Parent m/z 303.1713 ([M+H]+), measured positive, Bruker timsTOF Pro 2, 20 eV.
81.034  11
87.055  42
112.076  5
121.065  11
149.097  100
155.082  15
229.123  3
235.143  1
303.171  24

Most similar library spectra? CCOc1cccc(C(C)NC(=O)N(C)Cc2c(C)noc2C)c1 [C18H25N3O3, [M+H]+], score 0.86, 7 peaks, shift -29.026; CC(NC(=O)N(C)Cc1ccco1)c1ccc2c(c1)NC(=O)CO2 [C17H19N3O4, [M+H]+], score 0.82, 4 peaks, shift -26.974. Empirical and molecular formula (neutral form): C17H22N2O3. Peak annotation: 155.082 C7H11N2O2+; 149.097 C10H13O+; 87.055 C3H7N2O+. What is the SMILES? c1ccc(OCC)cc1C(C)NC(=O)N(C)Cc1ccco1.
